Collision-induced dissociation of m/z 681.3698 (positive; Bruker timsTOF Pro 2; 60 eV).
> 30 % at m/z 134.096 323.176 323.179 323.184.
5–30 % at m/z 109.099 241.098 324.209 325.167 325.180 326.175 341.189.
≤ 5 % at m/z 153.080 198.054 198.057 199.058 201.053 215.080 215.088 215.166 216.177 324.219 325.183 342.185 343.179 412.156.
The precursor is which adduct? [2M+H]+
Neutral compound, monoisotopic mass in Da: 340.1821
Formula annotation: C17H28N2O3S
Formula, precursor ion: C34H57N4O6S2+
Top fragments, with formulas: 341.189 C17H29N2O3S+; 323.179 C17H27N2O2S+; 134.096 C9H12N+; 109.099 C8H13+
Proposed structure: CC(NCc1ccc(S(=O)(=O)N(C)C)cc1)C1(O)CCCCC1
